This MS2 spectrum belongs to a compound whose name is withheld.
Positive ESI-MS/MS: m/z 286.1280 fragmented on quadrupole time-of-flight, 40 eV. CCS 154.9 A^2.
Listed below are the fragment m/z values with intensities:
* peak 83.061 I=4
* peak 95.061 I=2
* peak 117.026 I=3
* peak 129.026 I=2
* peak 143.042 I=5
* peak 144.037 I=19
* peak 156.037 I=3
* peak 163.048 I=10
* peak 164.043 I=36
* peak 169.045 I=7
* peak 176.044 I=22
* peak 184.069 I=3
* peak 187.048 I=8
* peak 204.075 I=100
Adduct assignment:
[M+H]+
Give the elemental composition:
C12H14F3N5
Identify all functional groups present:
aniline nitrogen, pyrazole, pyrimidine, trifluoromethyl
Annotated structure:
Cc1cnn(CC(C)Nc2nccc(C(F)(F)F)n2)c1
